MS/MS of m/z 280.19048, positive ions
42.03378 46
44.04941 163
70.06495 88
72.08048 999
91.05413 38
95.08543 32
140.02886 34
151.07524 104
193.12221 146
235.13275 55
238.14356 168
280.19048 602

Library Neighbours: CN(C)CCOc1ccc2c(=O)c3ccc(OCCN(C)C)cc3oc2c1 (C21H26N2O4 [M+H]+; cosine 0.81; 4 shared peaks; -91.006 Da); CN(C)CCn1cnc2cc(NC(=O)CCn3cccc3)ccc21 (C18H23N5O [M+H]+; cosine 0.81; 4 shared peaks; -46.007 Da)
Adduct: [M+H]+
Formula: C16H25NO3
Fragments: 238.14356 C13H20NO3+; 193.12221 C12H17O2+; 151.07524 C9H11O2+; 72.08048 C4H10N+; 44.04941 C2H6N+
Diagnostic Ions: 91.05413 = benzyl/tropylium
Class: Prenol lipids / Monoterpenoids
Name: Moxisylyte
Smiles: CC(=O)Oc1cc(C(C)C)c(OCCN(C)C)cc1C
Instrument: Orbitrap ID-X, MSn scans merged into one pseudo-MS2
Collision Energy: merged NCE 20/30/40/60
